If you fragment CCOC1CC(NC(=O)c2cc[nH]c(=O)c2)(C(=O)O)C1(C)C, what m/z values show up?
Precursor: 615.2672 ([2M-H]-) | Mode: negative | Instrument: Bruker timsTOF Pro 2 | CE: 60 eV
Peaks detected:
DOMINANT (30-100%): m/z 163.051 [C8H7N2O2-] / 263.141 [C14H19N2O3-] / 217.099 [C12H13N2O2-] / 94.030 [C5H4NO-] / 148.029 [C7H4N2O2-]
INTERMEDIATE (5-30%): m/z 307.131 [C15H19N2O5-] / 207.042 [C9H7N2O4-] / 190.087 [C11H12NO2-] / 122.025 [C6H4NO2-]
MINOR (0-5%): m/z 191.083 [C10H11N2O2-] / 136.040 [C7H6NO2-] / 189.104 [C11H13N2O-] / 94.067 [C6H8N-] / 176.072 [C10H10NO2-]
